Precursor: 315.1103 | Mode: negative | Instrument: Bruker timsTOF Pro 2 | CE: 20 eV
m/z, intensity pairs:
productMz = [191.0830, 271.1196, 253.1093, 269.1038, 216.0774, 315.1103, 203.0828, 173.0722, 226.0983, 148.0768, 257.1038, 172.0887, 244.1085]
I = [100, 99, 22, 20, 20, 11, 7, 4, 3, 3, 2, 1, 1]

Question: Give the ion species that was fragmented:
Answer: [M-H]-
Question: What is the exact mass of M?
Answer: 316.1172
Question: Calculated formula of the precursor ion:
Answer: C15H15N4O4-
Question: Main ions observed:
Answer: 271.1196 C14H15N4O2-; 253.1093 C14H13N4O-; 191.0830 C10H11N2O2-
Question: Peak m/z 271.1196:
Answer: C14H15N4O2-
Question: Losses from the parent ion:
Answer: CO2 (carbon dioxide) to 271.1196
Question: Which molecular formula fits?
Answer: C15H16N4O4
Question: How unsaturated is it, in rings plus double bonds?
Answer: 10
Question: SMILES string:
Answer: O=C(O)Cn1ccc(NC(=O)c2cc3c([nH]c2=O)CCCC3)n1
